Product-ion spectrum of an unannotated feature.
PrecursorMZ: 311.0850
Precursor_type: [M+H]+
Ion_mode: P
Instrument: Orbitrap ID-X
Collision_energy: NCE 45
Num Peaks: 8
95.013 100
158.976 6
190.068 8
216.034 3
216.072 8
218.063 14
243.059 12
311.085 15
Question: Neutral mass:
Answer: 310.0776
Question: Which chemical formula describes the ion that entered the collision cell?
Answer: C17H15N2O2S+
Question: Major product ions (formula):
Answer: 243.059 C13H11N2OS+, 216.072 C12H12N2S+, 95.013 C5H3O2+
Question: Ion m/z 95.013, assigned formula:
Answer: C5H3O2+
Question: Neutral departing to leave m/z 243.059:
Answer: C4H4O
Question: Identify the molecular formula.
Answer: C17H14N2O2S
Question: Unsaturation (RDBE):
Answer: 12
Question: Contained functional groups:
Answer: benzene ring, furan, thiazole
Question: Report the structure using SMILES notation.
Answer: c12ccccc1CCc1sc(=NC(=O)c3ccco3)n(C)c1-2
